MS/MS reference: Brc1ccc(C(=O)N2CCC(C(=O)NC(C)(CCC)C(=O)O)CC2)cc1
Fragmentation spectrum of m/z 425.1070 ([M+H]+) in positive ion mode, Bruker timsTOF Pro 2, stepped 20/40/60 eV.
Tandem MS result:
86.096 (264, C5H12N+), 154.950 (220, C6H4Br+), 182.944 (999, C7H4BrO+), 379.102 (176, C18H24BrN2O2+), 425.108 (249, C19H26BrN2O4+)
